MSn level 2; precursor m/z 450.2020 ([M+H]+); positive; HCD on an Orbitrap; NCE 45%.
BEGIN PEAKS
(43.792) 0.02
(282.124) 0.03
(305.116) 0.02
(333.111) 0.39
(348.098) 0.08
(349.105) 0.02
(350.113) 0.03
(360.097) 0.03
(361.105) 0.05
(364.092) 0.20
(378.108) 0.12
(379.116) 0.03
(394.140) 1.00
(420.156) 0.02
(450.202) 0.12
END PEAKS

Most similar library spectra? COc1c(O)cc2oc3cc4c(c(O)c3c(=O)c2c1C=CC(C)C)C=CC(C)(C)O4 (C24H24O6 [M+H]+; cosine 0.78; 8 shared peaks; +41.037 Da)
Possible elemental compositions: C22H31ClF3NO3 (+0.6 ppm), C25H27N3O5 (-0.8 ppm), C25H33ClFNOS (-1.8 ppm), C18H32N3O8P (+4.5 ppm); 84 CHNOPSFCl formulas within 5 ppm
State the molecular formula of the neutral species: C25H27N3O5
Can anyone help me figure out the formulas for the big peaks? 394.140 C21H20N3O5+; 379.116 C20H17N3O5+; 378.108 C20H16N3O5+; 360.097 C20H14N3O4+; 350.113 C19H16N3O4+; 348.098 C19H14N3O4+
Loss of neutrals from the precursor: C4H8 (butene) to 394.140
Q: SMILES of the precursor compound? CCCCn1c(-c2cc(OC)c(OC)c(OC)c2)nc2c(c(=O)c3ccccc3n2C)c1=O
